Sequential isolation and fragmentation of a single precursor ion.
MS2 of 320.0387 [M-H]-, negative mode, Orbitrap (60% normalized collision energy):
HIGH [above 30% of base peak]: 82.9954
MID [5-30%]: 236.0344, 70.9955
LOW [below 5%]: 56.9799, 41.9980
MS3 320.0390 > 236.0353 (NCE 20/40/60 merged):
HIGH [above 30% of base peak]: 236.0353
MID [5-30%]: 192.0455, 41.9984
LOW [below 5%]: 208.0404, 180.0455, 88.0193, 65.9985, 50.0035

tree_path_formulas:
C18H10NO3S- -(C4H4S)-> C14H6NO3-
FORMULA	C18H11NO3S
SMILES	c1ccc(C(=O)Nc2ccc3c(=O)c4ccccc4oc3c2)s1
